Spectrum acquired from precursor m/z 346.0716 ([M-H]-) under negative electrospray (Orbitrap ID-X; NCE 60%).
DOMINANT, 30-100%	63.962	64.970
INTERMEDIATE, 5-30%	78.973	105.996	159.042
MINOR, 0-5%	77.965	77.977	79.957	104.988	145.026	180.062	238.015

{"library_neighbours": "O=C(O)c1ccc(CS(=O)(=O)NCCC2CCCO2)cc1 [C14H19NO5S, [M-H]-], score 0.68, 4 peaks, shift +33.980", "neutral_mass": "347.0803", "formula": "C15H16F3NO3S", "fragments": "105.996 C2H4NO2S-; 64.970 HO2S-; 63.962 O2S-", "groups": "sulfonamide; benzene ring; furan; trifluoromethyl", "smiles": "CC(Cc1ccco1)NS(=O)(=O)Cc1ccc(C(F)(F)F)cc1"}
